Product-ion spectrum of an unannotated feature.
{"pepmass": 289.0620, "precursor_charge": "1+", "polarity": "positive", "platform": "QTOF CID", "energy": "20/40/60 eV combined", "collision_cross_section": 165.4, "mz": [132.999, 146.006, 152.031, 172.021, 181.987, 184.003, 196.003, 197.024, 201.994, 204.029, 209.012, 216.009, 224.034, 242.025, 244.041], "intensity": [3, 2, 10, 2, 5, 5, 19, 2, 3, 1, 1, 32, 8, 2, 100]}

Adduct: [M+H]+
Neutral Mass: 288.0544
Precursor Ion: C12H12F3N2OS+
Fragments: 244.041 C11H9F3NS+, 216.009 C9H5F3NS+, 196.003 C9H4F2NS+
Neutral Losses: CH3NO (formamide (or NH3 + CO)) to 244.041
Formula: C12H11F3N2OS
Rdbe: 7
Groups: amide, nitrile, thioether, benzene ring, trifluoromethyl
Smiles: CCC(Sc1ccc(C#N)c(C(F)(F)F)c1)C(N)=O
